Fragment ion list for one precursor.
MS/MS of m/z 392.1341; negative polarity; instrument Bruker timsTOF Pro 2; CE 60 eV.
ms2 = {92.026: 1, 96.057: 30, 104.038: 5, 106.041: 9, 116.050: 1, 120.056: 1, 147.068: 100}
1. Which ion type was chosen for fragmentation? [M-H]-
2. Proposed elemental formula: C18H18F3N5O2
3. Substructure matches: urea; benzene ring; pyrazole; pyrimidine; trifluoromethyl
4. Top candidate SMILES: Cc1cc2nccc(NC(=O)NCc3ccc(COCC(F)(F)F)cc3)n2n1
